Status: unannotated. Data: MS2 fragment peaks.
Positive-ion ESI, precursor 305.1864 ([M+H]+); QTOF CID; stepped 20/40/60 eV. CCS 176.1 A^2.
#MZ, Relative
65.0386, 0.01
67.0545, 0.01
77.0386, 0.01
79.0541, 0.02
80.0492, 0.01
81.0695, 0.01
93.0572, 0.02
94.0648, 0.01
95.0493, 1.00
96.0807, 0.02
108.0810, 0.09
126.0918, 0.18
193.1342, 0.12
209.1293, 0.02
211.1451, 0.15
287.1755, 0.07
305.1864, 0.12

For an [M+H]+ ion, the uncharged species has mass 305.1864 - 1.0073 = 304.1791 Da.
How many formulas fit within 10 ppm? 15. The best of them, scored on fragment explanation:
C17H24N2O3 +1.4 ppm, 100%
C11H25N6O2P +4.8 ppm, 100%
C10H21FN8O2 +6.5 ppm, 100%
Parsimony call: C17H24N2O3 (+1.4 ppm, RDBE 7) beats C11H25N6O2P, which covers the fragments equally but needs more heteroatom kinds.
Annotated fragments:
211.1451 C11H19N2O2+, loss of C6H6O
193.1342 C11H17N2O+, loss of C6H8O2
126.0918 C7H12NO+, loss of C10H13NO2
108.0810 C7H10N+, loss of C10H15NO3
95.0493 C6H7O+, loss of C11H18N2O2
Substructure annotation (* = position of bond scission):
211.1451 *N(C(=O)CN1CC(O)C2(CC2)C1)C1CC1
193.1342 *C1CN(CC(=O)N(*)C2CC2)CC12CC2
126.0918 *CN1CC(O)C2(CC2)C1
108.0810 *CN1CC(*)C2(CC2)C1
Annotation: Cc1ccc(CN(C(=O)CN2CC(O)C3(CC3)C2)C2CC2)o1, C17H24N2O3
